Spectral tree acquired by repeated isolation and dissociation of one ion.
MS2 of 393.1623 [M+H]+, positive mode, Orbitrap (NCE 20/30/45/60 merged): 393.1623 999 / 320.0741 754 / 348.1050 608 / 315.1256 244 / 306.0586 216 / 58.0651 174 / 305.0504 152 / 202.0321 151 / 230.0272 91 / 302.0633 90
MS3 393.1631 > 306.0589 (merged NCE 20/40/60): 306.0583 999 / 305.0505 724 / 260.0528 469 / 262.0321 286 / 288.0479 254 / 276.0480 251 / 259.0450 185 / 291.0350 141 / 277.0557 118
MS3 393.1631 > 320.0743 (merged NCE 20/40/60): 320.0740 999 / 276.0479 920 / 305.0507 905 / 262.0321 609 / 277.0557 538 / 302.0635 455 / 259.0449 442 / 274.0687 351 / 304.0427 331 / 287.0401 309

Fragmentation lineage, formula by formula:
C23H25N2O2S+ -(C5H13N)-> C18H12NO2S+
C23H25N2O2S+ -(C4H11N)-> C19H14NO2S+
Which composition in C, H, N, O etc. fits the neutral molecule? C23H24N2O2S. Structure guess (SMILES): Cc1cc(O)c(-c2ccc(C(C)CN(C)C)cc2)c2c1[nH]c(=O)c1sccc12.
